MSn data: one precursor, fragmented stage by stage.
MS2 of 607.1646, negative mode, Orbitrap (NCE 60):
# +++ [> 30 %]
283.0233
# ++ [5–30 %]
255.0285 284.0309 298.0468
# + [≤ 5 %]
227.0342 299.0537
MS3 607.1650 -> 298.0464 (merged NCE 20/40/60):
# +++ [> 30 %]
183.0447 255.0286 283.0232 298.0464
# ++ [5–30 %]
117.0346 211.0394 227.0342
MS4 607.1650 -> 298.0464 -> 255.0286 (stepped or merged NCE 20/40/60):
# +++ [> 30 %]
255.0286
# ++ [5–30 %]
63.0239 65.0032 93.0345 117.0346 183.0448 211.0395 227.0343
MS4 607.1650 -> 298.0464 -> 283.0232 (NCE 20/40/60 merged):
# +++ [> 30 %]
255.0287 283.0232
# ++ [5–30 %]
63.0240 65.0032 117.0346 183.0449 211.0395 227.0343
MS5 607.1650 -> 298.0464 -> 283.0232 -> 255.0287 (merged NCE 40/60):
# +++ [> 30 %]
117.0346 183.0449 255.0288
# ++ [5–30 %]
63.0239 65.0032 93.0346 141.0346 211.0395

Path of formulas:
C28H31O15- -(C12H21O9)-> C16H10O6- -(C2H3O)-> C14H7O5-
C28H31O15- -(C12H21O9)-> C16H10O6- -(CH3)-> C15H7O6- -(CO)-> C14H7O5-
Q: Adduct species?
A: [M-H]-
Q: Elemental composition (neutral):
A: C28H32O15
Q: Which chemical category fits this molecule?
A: Phenylpropanoids and polyketides > Flavonoids > Flavonoid glycosides
Q: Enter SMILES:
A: Oc1cc(OC2OC(C)C(O)C(O)C2O)cc2oc(-c3ccc(OC)cc3)c(OC3OC(CO)C(O)C(O)C3O)c(=O)c12
Q: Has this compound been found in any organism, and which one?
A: Asplenium bulbiferum
